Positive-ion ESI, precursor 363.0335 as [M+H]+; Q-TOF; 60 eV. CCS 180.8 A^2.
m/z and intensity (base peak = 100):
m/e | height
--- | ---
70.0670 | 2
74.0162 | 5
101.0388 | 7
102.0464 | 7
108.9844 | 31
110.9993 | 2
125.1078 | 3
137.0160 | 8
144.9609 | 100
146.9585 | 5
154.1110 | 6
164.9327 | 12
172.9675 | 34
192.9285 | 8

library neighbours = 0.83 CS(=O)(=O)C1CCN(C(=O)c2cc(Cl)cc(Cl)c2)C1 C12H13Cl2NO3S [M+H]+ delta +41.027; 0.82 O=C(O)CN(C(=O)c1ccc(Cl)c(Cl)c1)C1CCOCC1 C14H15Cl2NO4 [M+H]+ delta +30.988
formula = C14H16Cl2N2O3S
fragments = 164.9327 C5H3Cl2S+, 144.9609 C6H3Cl2+, 108.9844 C6H2Cl+
rdbe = 7
smiles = CC(c1nc(C(C)(C)C)no1)S(=O)(=O)c1ccc(Cl)c(Cl)c1
name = 3-tert-butyl-5-[1-(3,4-dichlorobenzenesulfonyl)ethyl]-1,2,4-oxadiazole
